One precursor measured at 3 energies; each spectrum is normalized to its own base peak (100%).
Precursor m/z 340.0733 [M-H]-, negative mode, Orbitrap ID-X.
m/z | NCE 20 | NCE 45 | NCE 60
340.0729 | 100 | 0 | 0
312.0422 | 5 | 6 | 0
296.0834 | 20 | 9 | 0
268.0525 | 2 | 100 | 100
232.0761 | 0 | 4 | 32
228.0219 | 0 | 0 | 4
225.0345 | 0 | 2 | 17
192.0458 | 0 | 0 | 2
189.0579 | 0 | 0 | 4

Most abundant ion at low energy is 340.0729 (C19H15ClNO3-); at high energy it is 268.0525 (C16H11ClNO-).
Major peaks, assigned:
296.0834 C18H15ClNO-; 268.0525 C16H11ClNO-; 232.0761 C16H10NO-
Based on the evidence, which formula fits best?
C19H16ClNO3
Structural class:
Organoheterocyclic compounds > Indoles and derivatives > Indolecarboxylic acids and derivatives
Identify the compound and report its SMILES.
O=C(O)c1c[nH]c2cc(Cl)c(-c3ccc(C4(O)CCC4)cc3)cc12
